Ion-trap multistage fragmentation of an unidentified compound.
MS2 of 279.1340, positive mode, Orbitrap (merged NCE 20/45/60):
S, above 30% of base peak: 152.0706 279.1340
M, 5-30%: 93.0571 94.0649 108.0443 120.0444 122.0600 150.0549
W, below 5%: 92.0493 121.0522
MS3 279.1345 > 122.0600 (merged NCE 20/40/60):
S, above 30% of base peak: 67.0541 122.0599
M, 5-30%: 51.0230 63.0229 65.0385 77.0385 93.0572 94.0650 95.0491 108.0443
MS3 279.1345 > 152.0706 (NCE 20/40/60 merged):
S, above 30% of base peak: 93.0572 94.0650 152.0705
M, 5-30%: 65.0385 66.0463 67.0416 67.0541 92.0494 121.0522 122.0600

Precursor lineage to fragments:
C14H19N2O4+ -(C7H11NO3)-> C7H8NO+
C14H19N2O4+ -(C6H9NO2)-> C8H10NO2+
Adduct	[M+H]+
Formula	C14H18N2O4
Smiles	COCc1cncc(C(=O)N2CCCC(C(=O)O)C2)c1
